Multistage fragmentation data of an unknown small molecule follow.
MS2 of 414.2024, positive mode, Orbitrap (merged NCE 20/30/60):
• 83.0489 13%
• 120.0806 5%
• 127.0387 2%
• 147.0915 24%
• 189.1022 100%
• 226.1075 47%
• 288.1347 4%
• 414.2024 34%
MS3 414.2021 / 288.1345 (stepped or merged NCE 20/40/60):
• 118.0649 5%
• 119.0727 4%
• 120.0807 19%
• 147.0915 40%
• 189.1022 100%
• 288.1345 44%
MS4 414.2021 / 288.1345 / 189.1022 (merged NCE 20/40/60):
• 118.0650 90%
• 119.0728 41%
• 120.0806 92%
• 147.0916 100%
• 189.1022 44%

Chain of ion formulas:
C22H28N3O5+, minus C7H10O2 gives C15H18N3O3+, minus C4H5NO2 gives C11H13N2O+
{"adduct": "[M+H]+", "formula": "C22H27N3O5", "smiles": "CC(=O)N1CCc2cc(N3CC(C(=O)N4CCC5(CC4)OCCO5)CC3=O)ccc21", "name": "1-(1-ACETYL-2,3-DIHYDRO-1H-INDOL-5-YL)-4-{1,4-DIOXA-8-AZASPIRO[4.5]DECANE-8-CARBONYL}PYRROLIDIN-2-ONE"}
